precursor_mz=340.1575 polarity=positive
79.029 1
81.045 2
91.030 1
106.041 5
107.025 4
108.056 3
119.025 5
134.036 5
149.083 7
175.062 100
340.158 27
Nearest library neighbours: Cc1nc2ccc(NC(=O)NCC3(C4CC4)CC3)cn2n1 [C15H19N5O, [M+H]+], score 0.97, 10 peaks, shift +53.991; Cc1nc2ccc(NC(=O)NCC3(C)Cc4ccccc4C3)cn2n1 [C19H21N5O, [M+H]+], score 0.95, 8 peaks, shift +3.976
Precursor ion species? [M+H]+
What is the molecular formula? C18H18FN5O
Structural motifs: urea; benzene ring; pyridine; aryl fluoride
Tentative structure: Cc1nc2ccc(NC(=O)NC3CC(c4cccc(F)c4)C3)cn2n1
Instrument: Bruker timsTOF Pro 2
Collision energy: stepped 20/40/60 eV
Collision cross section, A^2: 193.2
